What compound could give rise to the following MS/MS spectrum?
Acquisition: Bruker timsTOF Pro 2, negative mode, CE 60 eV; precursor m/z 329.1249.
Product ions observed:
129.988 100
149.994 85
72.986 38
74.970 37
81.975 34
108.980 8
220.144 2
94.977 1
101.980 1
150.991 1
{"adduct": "[M-H]-", "formula": "C14H20F2N4OS", "smiles": "CC1(C)C2CCC1(C)C(NC(=O)Nc1nnc(C(F)F)s1)C2"}
